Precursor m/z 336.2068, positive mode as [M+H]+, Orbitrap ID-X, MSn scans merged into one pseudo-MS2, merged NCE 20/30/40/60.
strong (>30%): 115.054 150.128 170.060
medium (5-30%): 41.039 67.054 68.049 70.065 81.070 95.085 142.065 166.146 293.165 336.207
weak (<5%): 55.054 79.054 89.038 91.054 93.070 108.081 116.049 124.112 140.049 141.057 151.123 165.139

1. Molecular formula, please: C21H25N3O
2. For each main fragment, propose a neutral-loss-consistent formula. 170.060 C11H8NO+, 166.146 C10H18N2+, 150.128 C10H16N+, 142.065 C10H8N+, 67.054 C5H7+
3. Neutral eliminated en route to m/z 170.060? C10H18N2
4. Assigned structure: C1CCC2CN(C3CN(C(=O)c4ccc5nccc(C)c5c4)C3)CC12
